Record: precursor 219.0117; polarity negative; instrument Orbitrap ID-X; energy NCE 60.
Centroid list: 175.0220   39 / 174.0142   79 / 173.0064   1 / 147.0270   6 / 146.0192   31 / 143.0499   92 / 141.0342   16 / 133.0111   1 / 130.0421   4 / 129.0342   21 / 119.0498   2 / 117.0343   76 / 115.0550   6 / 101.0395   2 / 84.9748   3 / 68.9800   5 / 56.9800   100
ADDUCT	[M-H]-
FORMULA	C11H8O3S
SMILES	O=C(O)c1ccc(-c2ccc(O)cc2)s1
